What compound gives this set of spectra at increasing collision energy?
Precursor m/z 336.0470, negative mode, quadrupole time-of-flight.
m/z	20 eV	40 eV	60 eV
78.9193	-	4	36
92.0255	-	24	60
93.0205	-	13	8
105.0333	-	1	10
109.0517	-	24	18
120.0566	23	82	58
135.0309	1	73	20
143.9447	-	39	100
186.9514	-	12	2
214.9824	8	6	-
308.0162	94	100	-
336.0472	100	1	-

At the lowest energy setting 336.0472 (C13H15BrN5O-) is the base peak; at the highest, 143.9447 (C4H3BrN-) is.
- Fragmented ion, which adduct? [M-H]-
- Formula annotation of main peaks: 308.0162 C11H11BrN5O-; 186.9514 C5H4BrN2O-; 143.9447 C4H3BrN-; 135.0309 C5H3N4O-; 120.0566 C6H6N3-; 109.0517 C4H5N4-; 93.0205 C3HN4-; 92.0255 C4H2N3-
- Empirical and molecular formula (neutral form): C13H16BrN5O
- Structural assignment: CCn1cc(Br)cc1C(=O)NC1(c2nnc[nH]2)CCC1
